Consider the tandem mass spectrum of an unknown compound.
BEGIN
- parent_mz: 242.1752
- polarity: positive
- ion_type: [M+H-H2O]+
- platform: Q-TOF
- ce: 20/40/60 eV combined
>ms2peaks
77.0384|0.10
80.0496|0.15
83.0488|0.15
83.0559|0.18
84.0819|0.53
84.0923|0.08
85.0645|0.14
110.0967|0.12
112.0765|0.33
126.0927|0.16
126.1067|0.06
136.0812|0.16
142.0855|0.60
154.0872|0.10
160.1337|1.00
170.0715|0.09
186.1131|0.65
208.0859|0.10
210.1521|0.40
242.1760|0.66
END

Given [M+H-H2O]+, one obtains M = 242.1752 + 17.0033 = 259.1785 Da.
Candidate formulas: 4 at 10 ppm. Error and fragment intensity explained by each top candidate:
C13H25NO4 +0.5 ppm, 86%
C11H22FN5O -9.1 ppm, 25%
With C13H25NO4, the peak at m/z 160.1337 becomes C8H18NO2+; with C11H22FN5O it stays unassigned.
Top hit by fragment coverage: C13H25NO4 [+0.5 ppm, RDBE 2]
So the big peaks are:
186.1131 C9H16NO3+, loss of C4H8
160.1337 C8H18NO2+, loss of C5H6O
142.0855 C7H12NO2+, loss of C6H12O
126.0927 C7H12NO+, loss of C6H12O2
112.0765 C6H10NO+, loss of C7H14O2
84.0819 C5H10N+, loss of C8H14O3
80.0496 C5H6N+, loss of C8H18O3
Here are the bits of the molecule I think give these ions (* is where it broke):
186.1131 *C(=O)N1CC(COC)OC(C)(C)C1
160.1337 *N1CC(COC)OC(C)(C)C1
126.0927 *CC1CN(*)CC(C)(C)O1
112.0765 *C1CN(*)CC(C)(C)O1
Hit: 3-hydroxy-1-[6-(methoxymethyl)-2,2-dimethylmorpholin-4-yl]-3-methylbutan-1-one, C13H25NO4, O(C)CC1CN(C(=O)CC(C)(C)O)CC(C)(C)O1
